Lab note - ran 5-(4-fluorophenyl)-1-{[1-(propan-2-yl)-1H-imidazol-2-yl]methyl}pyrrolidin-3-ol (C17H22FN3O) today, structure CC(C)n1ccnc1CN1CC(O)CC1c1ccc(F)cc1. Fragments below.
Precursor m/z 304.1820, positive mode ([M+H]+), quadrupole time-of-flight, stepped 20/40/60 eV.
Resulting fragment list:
mass/charge,rel. int.,Annotation
81.0451,73,C4H5N2+
109.0455,39,C7H6F+
111.0924,3,C6H11N2+
123.0926,100,
127.0549,4,
146.0536,3,C10H7F+
147.0611,13,C10H8F+
149.0770,7,C10H10F+
176.0878,11,C11H11FN+
182.1294,3,C9H16N3O+
194.0984,26,C11H13FNO+
304.1828,55,C17H23FN3O+
Collision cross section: 169.1
